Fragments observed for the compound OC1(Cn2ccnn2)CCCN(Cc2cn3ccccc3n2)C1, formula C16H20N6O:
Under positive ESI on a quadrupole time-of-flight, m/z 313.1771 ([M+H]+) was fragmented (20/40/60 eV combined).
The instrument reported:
- above 30% of base peak: 131.0611 [C8H7N2+], 313.1782 [C16H21N6O+], 105.0455 [C6H5N2+]
- 5-30%: 78.0345 [C5H4N+]
- below 5%: 226.1344 [C14H16N3+]
Ion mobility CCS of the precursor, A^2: 168.6
